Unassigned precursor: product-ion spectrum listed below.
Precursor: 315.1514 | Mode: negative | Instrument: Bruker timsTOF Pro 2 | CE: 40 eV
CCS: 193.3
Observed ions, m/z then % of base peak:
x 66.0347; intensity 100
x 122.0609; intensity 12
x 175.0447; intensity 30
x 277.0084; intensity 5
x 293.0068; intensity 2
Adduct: [M-H]-
Formula: C18H21FN2O2
Rdbe: 9
Smiles: CC(C(=O)NC1(c2ccc(F)cc2)CCOCC1)n1cccc1
